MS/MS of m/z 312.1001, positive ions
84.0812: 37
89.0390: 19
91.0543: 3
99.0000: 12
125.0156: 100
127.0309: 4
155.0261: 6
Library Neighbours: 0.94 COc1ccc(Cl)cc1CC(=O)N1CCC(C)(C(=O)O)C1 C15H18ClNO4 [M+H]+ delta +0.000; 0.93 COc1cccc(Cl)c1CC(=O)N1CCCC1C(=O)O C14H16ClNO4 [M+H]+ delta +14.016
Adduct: [M+H]+
Formula: C15H18ClNO4
Fragments: 155.0261 C8H8ClO+; 125.0156 C7H6Cl+; 99.0000 C5H4Cl+; 89.0390 C7H5+; 84.0812 C5H10N+
Diagnostic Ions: 125.0156 = chlorobenzyl, 91.0543 = benzyl/tropylium, 84.0812 = tetrahydropyridinium (piperidine type)
Smiles: COc1ccc(Cl)cc1CC(=O)N1CCCCC1C(=O)O
Instrument: Bruker timsTOF Pro 2
Collision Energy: 60 eV
Ccs: 169.5
